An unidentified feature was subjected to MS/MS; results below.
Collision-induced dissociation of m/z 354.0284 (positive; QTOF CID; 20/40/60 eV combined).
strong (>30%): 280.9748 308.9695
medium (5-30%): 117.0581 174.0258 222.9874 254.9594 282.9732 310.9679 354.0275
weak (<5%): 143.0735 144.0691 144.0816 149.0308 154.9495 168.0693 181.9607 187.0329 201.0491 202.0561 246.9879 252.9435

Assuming [M+H]+, what neutral mass results? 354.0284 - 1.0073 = 353.0211 Da.
The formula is C14H16BrN3OS (+3.9 ppm, RDBE 8).
Annotated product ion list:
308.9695 C12H10BrN2OS+, loss of dimethylamine or ethylamine (C2H7N)
280.9748 C11H10BrN2S+, loss of C3H7NO
254.9594 C9H8BrN2S+, loss of C5H9NO
252.9435 C9H6BrN2S+, loss of C5H11NO
222.9874 C9H8BrN2+, loss of C5H9NOS
174.0258 C9H6N2S+, loss of C5H11BrNO
144.0691 C9H8N2+, loss of C5H9BrNOS
The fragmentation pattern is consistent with CC(Sc1nccn1-c1ccc(Br)cc1)C(=O)N(C)C, formula C14H16BrN3OS.
